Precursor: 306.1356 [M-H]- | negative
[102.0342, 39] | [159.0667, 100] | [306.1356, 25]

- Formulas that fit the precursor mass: C9H21N7O3S (+0.7 ppm), C9H18F5N5O (-0.9 ppm), C17H17N5O (-1.4 ppm), C9H19ClFN9 (-2.3 ppm), C16H21NO5 (+2.9 ppm); 11 CHNOPSFCl formulas within 5 ppm
- Molecular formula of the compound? C17H17N5O
- Give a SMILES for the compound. CC(NC(=O)Cn1nnc(-c2ccccc2)n1)c1ccccc1
- What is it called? N-(1-phenylethyl)-2-(5-phenyl-2H-tetraazol-2-yl)acetamide
- MS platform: Orbitrap ID-X
- Collision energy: NCE 15
